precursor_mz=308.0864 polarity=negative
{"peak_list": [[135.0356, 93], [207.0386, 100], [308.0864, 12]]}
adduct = [M-H]-
neutral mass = 309.0947
formula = C14H16FN3O2S
smiles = COCCNC(=O)Cc1csc(Nc2ccc(F)cc2)n1
instrument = Orbitrap ID-X
collision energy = merged NCE 20/30/60
